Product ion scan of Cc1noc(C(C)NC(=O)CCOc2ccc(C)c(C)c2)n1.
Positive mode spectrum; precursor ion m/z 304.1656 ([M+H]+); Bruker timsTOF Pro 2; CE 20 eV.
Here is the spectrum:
<5%: 286.155 182.093 111.056. 5-30%: 304.166 135.081 128.082 123.081. >30%: 177.092.
Collision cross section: 171.0
